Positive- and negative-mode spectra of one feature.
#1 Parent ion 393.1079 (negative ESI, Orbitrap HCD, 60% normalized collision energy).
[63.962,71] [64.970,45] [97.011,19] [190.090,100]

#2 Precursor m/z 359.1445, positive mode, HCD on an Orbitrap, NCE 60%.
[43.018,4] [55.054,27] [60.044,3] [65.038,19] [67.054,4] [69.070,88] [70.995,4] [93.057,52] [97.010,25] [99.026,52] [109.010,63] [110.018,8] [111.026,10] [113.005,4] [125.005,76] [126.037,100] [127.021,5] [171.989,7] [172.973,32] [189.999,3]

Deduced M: 358.1385 from 393.1079 as [M+Cl]-; 358.1372 from 359.1445 as [M+H]+.
Question: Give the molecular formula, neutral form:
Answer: C16H26N2O3S2
Question: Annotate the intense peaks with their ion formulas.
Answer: from the [M+Cl]- precursor, 190.090 C8H16NO2S-, 97.011 C5H5S-, 64.970 HO2S-, 63.962 O2S-
Question: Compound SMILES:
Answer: CC(=O)NCCc1ccc(S(=O)(=O)NC2CCCCCCC2)s1
